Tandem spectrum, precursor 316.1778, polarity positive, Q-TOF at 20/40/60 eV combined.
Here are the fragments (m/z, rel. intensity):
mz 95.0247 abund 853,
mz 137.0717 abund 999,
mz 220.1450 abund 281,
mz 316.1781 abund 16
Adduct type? [M+H]+
Molecular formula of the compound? C16H21N5O2
Key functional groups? amide; piperidine; pyrazole
Annotated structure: CC(C)n1cc(C(=O)N2CCC(Oc3cnccn3)CC2)cn1
Compound: 2-({1-[1-(propan-2-yl)-1H-pyrazole-4-carbonyl]piperidin-4-yl}oxy)pyrazine
